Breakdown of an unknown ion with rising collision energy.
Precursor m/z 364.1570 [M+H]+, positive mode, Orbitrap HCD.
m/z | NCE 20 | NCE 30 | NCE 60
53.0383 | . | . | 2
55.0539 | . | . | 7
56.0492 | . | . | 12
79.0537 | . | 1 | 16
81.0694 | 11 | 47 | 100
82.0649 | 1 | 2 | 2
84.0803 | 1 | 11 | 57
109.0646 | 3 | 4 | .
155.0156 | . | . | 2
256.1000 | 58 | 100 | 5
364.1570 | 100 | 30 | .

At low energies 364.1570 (C19H26NO4S+) dominates the spectrum; 81.0694 (C6H9+) does so at high energies.
- What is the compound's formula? C19H25NO4S
- Annotation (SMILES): COc1ccc(S(=O)(=O)C2CCN(C(=O)C3CC=CCC3)CC2)cc1
